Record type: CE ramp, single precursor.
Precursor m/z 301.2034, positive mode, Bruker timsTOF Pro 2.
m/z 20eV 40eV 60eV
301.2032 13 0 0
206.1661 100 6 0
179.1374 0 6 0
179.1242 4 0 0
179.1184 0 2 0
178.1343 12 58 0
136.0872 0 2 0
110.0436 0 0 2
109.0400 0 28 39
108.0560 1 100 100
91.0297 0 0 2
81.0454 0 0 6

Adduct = [M+H]+
Fragments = 206.1661 C12H20N3+; 178.1343 C10H16N3+; 109.0400 C5H5N2O+
Formula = C17H24N4O
Smiles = CCC(CC)n1nc(C(=O)N(CC)c2ccncc2)cc1C
